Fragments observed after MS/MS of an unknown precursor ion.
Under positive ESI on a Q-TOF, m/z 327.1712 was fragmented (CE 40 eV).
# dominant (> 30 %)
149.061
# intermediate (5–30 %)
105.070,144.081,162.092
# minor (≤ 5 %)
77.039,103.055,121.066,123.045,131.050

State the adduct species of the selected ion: [M+H]+
Which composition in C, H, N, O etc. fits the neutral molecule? C19H22N2O3
Annotation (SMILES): CNCCc1ccccc1C(=O)NCc1ccc2c(c1)OCCO2
